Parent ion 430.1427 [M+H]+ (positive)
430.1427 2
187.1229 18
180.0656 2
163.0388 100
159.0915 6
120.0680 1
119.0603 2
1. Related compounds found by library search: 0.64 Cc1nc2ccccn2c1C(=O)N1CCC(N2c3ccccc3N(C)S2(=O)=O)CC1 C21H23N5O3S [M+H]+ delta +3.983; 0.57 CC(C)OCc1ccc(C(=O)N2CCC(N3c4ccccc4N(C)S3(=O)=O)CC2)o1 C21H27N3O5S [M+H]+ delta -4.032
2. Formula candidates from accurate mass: C11H27ClF2N5O6P (-0.3 ppm), C21H23N3O5S (-1.0 ppm), C16H22Cl2FN9 (-1.2 ppm), C27H21F2NS (-2.0 ppm), C10H26ClF2N7O5S (-4.3 ppm); 102 CHNOPSFCl formulas within 5 ppm
3. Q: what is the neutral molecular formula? C21H23N3O5S
4. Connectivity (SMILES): CN1c2ccccc2N(C2CCN(C(=O)c3cccc4c3OCCO4)CC2)S1(=O)=O
5. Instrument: Orbitrap ID-X
6. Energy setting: NCE 30
